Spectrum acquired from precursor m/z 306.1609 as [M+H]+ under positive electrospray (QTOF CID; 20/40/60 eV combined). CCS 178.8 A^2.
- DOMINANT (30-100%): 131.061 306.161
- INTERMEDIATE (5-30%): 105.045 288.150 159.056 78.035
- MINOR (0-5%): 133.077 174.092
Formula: C19H19N3O
Smiles: O=C(Cc1cn2ccccc2n1)Nc1cccc2c1CCCC2
